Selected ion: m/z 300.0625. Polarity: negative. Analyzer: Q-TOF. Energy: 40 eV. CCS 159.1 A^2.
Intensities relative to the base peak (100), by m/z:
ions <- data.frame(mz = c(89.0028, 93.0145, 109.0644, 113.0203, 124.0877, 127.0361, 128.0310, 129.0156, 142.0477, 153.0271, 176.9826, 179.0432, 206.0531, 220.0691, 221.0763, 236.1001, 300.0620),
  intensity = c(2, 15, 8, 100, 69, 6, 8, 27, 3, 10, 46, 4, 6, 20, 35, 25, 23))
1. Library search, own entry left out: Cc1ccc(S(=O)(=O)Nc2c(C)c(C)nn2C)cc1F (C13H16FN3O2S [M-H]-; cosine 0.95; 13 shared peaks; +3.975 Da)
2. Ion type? [M-H]-
3. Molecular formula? C12H13F2N3O2S
4. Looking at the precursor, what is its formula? C12H12F2N3O2S-
5. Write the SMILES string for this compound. Cc1nn(C)c(NS(=O)(=O)c2cc(F)cc(F)c2)c1C
6. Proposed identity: 3,5-difluoro-N-(1,3,4-trimethyl-1H-pyrazol-5-yl)benzene-1-sulfonamide
